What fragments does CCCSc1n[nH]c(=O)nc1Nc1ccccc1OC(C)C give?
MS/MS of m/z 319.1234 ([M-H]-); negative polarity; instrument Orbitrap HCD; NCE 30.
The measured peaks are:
# Tall [30-100%]
319.1229 259.0651 205.0557 201.0409 41.9979
# Medium [5-30%]
277.0761 276.0683 217.0180 216.0101 213.0410 175.0869 163.0088 162.0008 143.0023 142.0402 134.0240 133.0399 132.0323 107.0369 57.0339
